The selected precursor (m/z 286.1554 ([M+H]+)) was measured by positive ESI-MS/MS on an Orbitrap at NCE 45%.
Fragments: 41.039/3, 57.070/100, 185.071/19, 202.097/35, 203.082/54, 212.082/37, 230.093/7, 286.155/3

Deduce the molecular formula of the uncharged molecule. C16H19N3O2
Please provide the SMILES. CC(C)(C)C(=O)Nc1ccc(-c2cc(CO)ccn2)cn1
Compound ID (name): N-[4-(hydroxymethyl)-[2,3'-bipyridin]-6'-yl]-2,2-dimethylpropanamide
